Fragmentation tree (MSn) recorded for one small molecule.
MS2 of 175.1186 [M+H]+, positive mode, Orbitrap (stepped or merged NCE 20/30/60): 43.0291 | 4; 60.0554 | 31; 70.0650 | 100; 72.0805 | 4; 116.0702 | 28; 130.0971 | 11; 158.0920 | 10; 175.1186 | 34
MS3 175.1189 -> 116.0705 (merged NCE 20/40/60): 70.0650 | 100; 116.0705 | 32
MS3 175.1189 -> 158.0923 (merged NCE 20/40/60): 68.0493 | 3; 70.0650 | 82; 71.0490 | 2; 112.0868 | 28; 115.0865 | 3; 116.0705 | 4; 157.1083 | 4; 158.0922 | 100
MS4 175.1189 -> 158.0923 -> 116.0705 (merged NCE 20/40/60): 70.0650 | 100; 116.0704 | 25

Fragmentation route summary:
C6H15N4O2+ -(CH5N3)-> C5H10NO2+
C6H15N4O2+ -(H3N)-> C6H12N3O2+ -(CH2N2)-> C5H10NO2+
FORMULA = C6H14N4O2
NP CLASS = Amino acids and Peptides; Small peptides
SMILES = NC(N)=NCCCC(N)C(=O)O
NAME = Arginine
